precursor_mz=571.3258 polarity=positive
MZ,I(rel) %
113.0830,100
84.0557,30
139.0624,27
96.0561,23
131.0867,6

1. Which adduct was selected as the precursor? [2M+H]+
2. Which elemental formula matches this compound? C15H19N5O
3. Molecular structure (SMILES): Cn1ncnc1CNC(=O)NC1CC(c2ccccc2)C1
4. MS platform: Bruker timsTOF Pro 2
5. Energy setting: 60 eV
6. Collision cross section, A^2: 227.5
